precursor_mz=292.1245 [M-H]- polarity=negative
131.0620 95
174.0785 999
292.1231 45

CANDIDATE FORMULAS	C10H20FN5O2S (-1.4 ppm), C8H14F3N9 (-2.2 ppm), C13H19N5OS (+2.5 ppm), C11H24N3O2PS (-3.1 ppm), C17H21ClFN (-9.8 ppm); 22 CHNOPSFCl formulas within 10 ppm
FORMULA	C13H19N5OS
FRAGMENTS	174.0785 C8H8N5-
SMILES	c1(C)ccc(-n2nnnc2NC(CCO)CSC)cc1
INSTRUMENT	Bruker timsTOF Pro 2
COLLISION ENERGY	20 eV
CCS	170.2
